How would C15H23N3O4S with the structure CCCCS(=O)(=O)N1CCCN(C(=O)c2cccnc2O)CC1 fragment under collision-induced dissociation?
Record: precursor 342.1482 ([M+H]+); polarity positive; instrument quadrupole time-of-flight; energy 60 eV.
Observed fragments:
[
(94.030, 683) C5H4NO+
(99.093, 178) C5H11N2+
(101.109, 46) C5H13N2+
(122.024, 999) C6H4NO2+
(221.133, 29) C9H21N2O2S+
]
CCS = 176.1
